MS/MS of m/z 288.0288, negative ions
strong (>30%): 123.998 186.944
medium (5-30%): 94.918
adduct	[M-H]-
neutral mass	289.0360
formula	C11H16NO2PS2
fragments	186.944 C6H4OPS2-; 94.918 PS2-
rdbe	5
class	Benzenoids > Phenol ethers > Anisoles
smiles	COc1ccc(P(=S)(S)N2CCOCC2)cc1
instrument	Orbitrap ID-X
collision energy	NCE 60%
